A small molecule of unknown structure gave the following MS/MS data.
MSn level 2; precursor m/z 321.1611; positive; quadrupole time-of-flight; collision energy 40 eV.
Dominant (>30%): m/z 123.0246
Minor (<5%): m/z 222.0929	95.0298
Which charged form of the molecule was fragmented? [M+H]+. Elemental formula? C17H21FN2O3. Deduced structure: COC1CC(C(=O)N2CCCC2)N(C(=O)c2ccccc2F)C1.
